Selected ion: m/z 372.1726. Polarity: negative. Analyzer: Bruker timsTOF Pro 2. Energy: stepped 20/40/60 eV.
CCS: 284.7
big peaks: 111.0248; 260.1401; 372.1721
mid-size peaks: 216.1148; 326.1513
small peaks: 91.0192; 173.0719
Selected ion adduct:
[M-H]-
What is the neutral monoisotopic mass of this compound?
373.1802
Looking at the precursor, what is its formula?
C20H23FN3O3-
Assign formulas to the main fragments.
326.1513 C18H20N3O3-, 260.1401 C14H18N3O2-, 173.0719 C10H9N2O-, 111.0248 C6H4FO-, 91.0192 C6H3O-
Determine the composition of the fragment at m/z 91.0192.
C6H3O-
Precursor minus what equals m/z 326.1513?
C2H3F
Q: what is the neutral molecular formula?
C20H24FN3O3
DBE:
10
Functional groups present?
amide; benzene ring; piperidine; pyrazole; aryl fluoride
Resolved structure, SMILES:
CC1Cc2c(C(=O)N3CCC(Oc4ccccc4F)CC3)n[nH]c2C(C)O1
